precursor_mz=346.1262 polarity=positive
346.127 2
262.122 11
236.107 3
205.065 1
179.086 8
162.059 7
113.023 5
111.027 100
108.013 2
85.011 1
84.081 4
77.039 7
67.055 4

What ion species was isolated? [M+H]+
What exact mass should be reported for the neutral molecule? 345.1181
What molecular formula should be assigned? C14H23N3O3S2
Which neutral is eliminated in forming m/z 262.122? C4H4S
Any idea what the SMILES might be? CN(C(=O)NC1CCN(S(C)(=O)=O)CC1)C(C)c1cccs1
MS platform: Bruker timsTOF Pro 2
Which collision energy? stepped 20/40/60 eV
CCS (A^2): 173.6
